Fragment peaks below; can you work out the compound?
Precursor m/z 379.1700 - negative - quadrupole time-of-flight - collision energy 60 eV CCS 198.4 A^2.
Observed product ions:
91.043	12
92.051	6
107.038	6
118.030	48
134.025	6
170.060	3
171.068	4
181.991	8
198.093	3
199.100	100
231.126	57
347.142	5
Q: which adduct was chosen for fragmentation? [M-H]-
Q: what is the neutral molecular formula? C19H28N2O4S
Please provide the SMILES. COC1(C(=O)Nc2ccc(S(=O)(=O)NC3CCCC3)cc2)CCCCC1
